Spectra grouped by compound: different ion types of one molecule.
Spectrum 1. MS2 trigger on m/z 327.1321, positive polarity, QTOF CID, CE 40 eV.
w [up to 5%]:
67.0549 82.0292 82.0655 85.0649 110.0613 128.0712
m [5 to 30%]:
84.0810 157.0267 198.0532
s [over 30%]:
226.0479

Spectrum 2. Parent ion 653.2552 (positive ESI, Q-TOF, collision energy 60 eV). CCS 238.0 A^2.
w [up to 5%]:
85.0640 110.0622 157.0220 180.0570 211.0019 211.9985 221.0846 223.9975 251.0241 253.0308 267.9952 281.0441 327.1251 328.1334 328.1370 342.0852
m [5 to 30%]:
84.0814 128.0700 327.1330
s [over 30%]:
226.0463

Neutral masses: 326.1248 from 327.1321 as [M+H]+; 326.1240 from 653.2552 as [2M+H]+.
1. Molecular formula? C16H17F3N2O2
2. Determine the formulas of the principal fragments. from the [2M+H]+ precursor, 128.0700 C6H10NO2+, 85.0640 C5H9O+, 84.0814 C5H10N+
3. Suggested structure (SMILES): c1cc(C(F)(F)F)cc2cc(C(=O)N3CCCC(O)C3)n(C)c12
